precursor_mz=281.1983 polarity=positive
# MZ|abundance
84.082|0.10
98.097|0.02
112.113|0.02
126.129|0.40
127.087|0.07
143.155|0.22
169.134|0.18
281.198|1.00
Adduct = [M+H]+
Formula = C14H24N4O2
Smiles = C(CC)N1CCCC1CNC(=O)Nc1c(C)noc1C
Name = 1-(3,5-dimethyl-1,2-oxazol-4-yl)-3-{[(2S)-1-propylpyrrolidin-2-yl]methyl}urea
Instrument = Bruker timsTOF Pro 2
Collision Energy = 20/40/60 eV combined
Ccs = 168.2
